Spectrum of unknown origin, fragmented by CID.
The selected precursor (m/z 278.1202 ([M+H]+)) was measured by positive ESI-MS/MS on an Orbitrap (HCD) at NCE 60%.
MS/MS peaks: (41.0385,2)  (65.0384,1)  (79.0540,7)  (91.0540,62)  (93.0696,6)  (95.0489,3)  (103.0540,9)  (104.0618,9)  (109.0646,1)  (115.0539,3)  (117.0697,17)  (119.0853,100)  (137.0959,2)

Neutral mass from [M+H]+: 278.1202 - 1.0073 = 277.1129 Da.
Mass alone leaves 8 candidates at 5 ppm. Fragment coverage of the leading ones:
C12H17F2NO4 +1.3 ppm, 87%
C15H19NO2S -2.6 ppm, 100%
C8H16FN7OS +2.9 ppm, 100%
C13H13F2N5 -3.5 ppm, 97%
Fragments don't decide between C15H19NO2S and C8H16FN7OS here. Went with C15H19NO2S (-2.6 ppm, RDBE 7).
MS2 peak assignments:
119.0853 C9H11+, loss of C6H9NO2S
117.0697 C9H9+, loss of C6H11NO2S
104.0618 C8H8+, loss of C7H12NO2S
103.0540 C8H7+, loss of C7H13NO2S
79.0540 C6H7+, loss of C9H13NO2S
For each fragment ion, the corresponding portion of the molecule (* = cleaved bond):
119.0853 *c1c(C)cc(C)cc1C
117.0697 *c1c(C)cc(C)cc1C
Formula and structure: C15H19NO2S; Cc1cc(C)c(S(=O)(=O)n2cc(C)cc2C)c(C)c1
